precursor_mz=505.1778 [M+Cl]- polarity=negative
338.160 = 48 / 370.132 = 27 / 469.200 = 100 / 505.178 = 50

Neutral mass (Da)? 470.2100. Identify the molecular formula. C23H30N6O3S. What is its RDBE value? 12. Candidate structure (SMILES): c12cc(C(=O)NC3CCCC3)ccc1c(=O)n(CCC)c1nnc(SCC(=O)NC(C)C)n21. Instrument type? Orbitrap ID-X. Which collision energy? NCE 15%.
